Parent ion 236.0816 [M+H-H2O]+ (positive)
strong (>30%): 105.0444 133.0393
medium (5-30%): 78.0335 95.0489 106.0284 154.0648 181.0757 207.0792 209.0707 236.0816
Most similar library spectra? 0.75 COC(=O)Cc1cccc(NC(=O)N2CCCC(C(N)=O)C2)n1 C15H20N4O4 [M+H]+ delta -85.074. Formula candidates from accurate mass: C14H11N3O2 (-0.9 ppm), C11H15ClF3N (+1.5 ppm), C9H12ClN7 (+2.4 ppm), C9H11F4N3O (+4.2 ppm); 8 CHNOPSFCl formulas within 5 ppm. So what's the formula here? C14H11N3O2. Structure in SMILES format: O=C(O)c1c[nH]cc1-c1cnn(-c2ccccc2)c1. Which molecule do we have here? 4-(1-phenyl-1H-pyrazol-4-yl)-1H-pyrrole-3-carboxylic acid. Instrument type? Orbitrap ID-X. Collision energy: NCE 45.
